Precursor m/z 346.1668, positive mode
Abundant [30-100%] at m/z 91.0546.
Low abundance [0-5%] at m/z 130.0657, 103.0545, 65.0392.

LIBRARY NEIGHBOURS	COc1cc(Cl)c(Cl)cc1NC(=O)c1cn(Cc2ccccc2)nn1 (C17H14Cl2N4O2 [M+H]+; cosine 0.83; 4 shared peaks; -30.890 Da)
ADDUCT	[M+H]+
CANDIDATE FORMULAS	C20H19N5O (+1.6 ppm), C17H20FN5O2 (-1.7 ppm), C11H27N3O7S (+7.4 ppm), C17H23N5OS (-8.1 ppm); 48 CHNOPSFCl formulas within 10 ppm
FORMULA	C20H19N5O
FRAGMENTS	91.0546 C7H7+
SMILES	CC(C)(C#N)c1ccc(NC(=O)c2cn(Cc3ccccc3)nn2)cc1
INSTRUMENT	Bruker timsTOF Pro 2
COLLISION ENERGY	60 eV
CCS	180.1
